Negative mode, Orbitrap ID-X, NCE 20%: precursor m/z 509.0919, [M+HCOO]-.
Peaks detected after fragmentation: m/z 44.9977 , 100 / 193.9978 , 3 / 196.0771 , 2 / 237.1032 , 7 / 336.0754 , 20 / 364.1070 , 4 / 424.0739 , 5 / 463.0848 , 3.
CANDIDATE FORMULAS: C14H22F6O8S (-0.6 ppm), C21H16F4N4O2S (+1.5 ppm), C12H20Cl2F6N6O2 (+1.7 ppm), C11H20ClF6N6O3P (+2.1 ppm), C23H14F6N2O2 (-4.8 ppm); 207 CHNOPSFCl formulas within 5 ppm
FORMULA: C21H16F4N4O2S
NEUTRAL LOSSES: CH2O2 (formic acid from the adduct) to 463.0848
SMILES: CNC(=O)c1ccc(N2C(=S)N(c3ccc(C#N)c(C(F)(F)F)c3)C(=O)C2(C)C)cc1F
NAME: Enzalutamide
